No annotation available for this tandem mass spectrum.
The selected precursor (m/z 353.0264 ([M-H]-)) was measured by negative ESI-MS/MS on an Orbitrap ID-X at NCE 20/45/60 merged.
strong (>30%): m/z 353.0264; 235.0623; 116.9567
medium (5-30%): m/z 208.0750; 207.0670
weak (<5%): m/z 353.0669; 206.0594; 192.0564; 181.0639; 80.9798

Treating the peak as [M-H]- leaves a neutral of 353.0264 + 1.0073 = 354.0337 Da.
78 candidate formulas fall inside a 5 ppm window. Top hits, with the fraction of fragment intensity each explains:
C9H15ClN6O3S2 +0.3 ppm, 100%
C13H16ClFO6S -1.0 ppm, 100%
C17H11ClN4OS -1.5 ppm, 100%
No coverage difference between C17H11ClN4OS and C9H15ClN6O3S2 was observed; formula = C17H11ClN4OS (-1.5 ppm, RDBE 14).
Fragment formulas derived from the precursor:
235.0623 C13H7N4O-, loss of C4H3ClS
208.0750 C12H8N4-, loss of C5H2ClOS
207.0670 C12H7N4-, loss of C5H3ClOS
116.9567 C4H2ClS-, loss of C13H8N4O
Structural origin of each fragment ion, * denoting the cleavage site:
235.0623 *C(=O)Nc1ccc(-c2nc3ccncc3[nH]2)cc1
208.0750 *Nc1ccc(-c2nc3ccncc3[nH]2)cc1
207.0670 *Nc1ccc(-c2nc3ccncc3[nH]2)cc1
116.9567 *c1cc(Cl)cs1
The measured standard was 4-chloro-N-(4-{3H-imidazo[4,5-c]pyridin-2-yl}phenyl)thiophene-2-carboxamide (C17H11ClN4OS), SMILES O=C(Nc1ccc(-c2nc3ccncc3[nH]2)cc1)c1cc(Cl)cs1.
Similar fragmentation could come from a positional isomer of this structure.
